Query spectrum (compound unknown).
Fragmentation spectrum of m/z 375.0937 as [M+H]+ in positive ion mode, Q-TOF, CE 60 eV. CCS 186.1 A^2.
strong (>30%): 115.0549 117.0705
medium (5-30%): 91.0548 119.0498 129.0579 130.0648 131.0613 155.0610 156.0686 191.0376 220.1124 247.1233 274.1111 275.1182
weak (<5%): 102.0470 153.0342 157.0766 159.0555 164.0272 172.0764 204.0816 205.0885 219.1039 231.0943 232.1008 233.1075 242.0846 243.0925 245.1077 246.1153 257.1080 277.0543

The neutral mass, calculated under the [M+H]+ assumption, is 375.0937 - 1.0073 = 374.0864 Da.
Within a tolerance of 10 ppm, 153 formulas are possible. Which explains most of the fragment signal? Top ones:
C13H14F3N6O2P -1.0 ppm, 100%
C17H13ClF2N6 +1.6 ppm, 100%
C19H19ClN2O2S +2.3 ppm, 97%
C15H12F2N8S -2.5 ppm, 100%
Tie-break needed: C19H19ClN2O2S = C17H13ClF2N6 on fragment coverage. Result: C19H19ClN2O2S (+2.3 ppm, RDBE 11).
Fragment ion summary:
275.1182 C18H15N2O+, loss of CH5ClOS
191.0376 C10H8ClN2+, loss of C9H12O2S
156.0686 C10H8N2+, loss of C9H12ClO2S
155.0610 C10H7N2+, loss of C9H13ClO2S
130.0648 C9H8N+, loss of C10H12ClNO2S
129.0579 C9H7N+, loss of C10H13ClNO2S
91.0548 C7H7+, loss of C12H13ClN2O2S; benzyl/tropylium
Record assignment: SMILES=Cc1ccc(-c2cnc(CNc3cc(CS(C)=O)ccc3Cl)o2)cc1; formula=C19H19ClN2O2S
